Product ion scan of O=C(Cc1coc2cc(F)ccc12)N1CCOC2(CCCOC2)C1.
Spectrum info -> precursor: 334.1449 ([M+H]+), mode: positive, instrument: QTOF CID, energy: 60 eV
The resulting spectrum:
- dominant [>30%]: 149.040
- intermediate [5-30%]: 77.038 / 79.054 / 97.065 / 101.039 / 121.045
- minor [<5%]: 69.070 / 74.060 / 75.023 / 96.080 / 114.092 / 133.045
